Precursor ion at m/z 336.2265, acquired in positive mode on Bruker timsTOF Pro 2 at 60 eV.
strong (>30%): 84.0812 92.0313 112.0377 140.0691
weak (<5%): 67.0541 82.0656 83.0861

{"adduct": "[M+H]+", "formula": "C16H28F3N3O", "smiles": "CCN(CC1CCN(C(=O)NC2CCCCC2)C1)CC(F)(F)F"}
